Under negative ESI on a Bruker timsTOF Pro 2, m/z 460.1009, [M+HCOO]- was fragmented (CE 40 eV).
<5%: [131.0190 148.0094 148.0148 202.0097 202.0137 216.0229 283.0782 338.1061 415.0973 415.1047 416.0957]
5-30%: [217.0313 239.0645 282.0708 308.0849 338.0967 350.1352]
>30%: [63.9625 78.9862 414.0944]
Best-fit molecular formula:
C20H21N3O3S2
Any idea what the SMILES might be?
CC1(NC(=O)c2cn(Cc3ccccc3)nc2-c2cccs2)CCS(=O)(=O)C1
